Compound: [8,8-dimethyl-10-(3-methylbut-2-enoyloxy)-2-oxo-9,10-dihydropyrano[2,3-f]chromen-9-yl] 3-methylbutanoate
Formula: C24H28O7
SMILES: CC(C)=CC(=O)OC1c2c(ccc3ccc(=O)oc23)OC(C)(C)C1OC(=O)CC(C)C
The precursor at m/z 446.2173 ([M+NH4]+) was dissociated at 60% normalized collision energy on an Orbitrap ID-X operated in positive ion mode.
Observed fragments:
Major (above 30% of base peak) at m/z 57.070, 175.039, 227.071, 245.081.
Moderate (5-30%) at m/z 83.049, 85.065, 128.062, 143.086, 171.081, 181.065, 199.040, 199.076, 203.034, 217.087.
Minor (below 5%) at m/z 153.070, 159.044, 184.053, 185.060, 189.019, 189.055.
